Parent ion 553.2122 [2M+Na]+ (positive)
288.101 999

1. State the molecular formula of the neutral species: C14H16FNO3
2. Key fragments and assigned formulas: 288.101 C14H16FNNaO3+
3. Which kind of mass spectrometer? Bruker timsTOF Pro 2
4. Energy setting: 20 eV
5. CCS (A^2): 279.1
